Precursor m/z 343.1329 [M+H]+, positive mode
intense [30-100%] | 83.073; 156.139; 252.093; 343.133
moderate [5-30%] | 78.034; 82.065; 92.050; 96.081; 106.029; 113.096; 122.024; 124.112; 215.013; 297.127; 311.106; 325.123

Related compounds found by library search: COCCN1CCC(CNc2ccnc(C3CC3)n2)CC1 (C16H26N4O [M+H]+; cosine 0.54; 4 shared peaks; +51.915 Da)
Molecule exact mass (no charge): 342.1249
Elemental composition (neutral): C15H22N2O5S
What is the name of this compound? 5-{[2-(methoxymethyl)-2-propylpyrrolidin-1-yl]sulfonyl}pyridine-2-carboxylic acid
Proposed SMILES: CCCC1(COC)CCCN1S(=O)(=O)c1ccc(C(=O)O)nc1
Which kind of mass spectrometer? Bruker timsTOF Pro 2
Which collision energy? stepped 20/40/60 eV
Collision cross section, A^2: 178.1
